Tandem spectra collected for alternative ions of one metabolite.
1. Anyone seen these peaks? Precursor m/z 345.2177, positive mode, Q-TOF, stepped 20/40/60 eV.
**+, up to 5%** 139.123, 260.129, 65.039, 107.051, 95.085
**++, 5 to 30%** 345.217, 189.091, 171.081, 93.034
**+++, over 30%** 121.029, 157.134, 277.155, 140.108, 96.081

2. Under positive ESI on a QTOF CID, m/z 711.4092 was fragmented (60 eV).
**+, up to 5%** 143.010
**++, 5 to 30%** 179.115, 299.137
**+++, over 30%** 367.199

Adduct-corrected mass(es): 344.2104 from 345.2177 as [M+H]+, 344.2100 from 711.4092 as [2M+Na]+.
Question: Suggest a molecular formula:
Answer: C20H28N2O3
Question: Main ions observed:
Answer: from the [2M+Na]+ precursor, 367.199 C20H28N2NaO3+, 299.137 C15H20N2NaO3+, 179.115 C8H16N2NaO+
Question: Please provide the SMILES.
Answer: NC(=O)CCC1CCCN(C(=O)c2ccccc2OC2CCCC2)C1
